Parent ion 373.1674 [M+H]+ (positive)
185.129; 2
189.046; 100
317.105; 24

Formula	C19H21FN4O3
Fragments	317.105 C15H14FN4O3+; 189.046 C10H6FN2O+
Neutral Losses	C4H8 (butene) to 317.105
Smiles	CC(C)(C)OCc1cc(CNC(=O)c2c[nH]nc2-c2ccc(F)cc2)no1
Name	N-({5-[(tert-butoxy)methyl]-1,2-oxazol-3-yl}methyl)-3-(4-fluorophenyl)-1H-pyrazole-4-carboxamide
Instrument	Bruker timsTOF Pro 2
Collision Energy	20 eV
Ccs	271.3
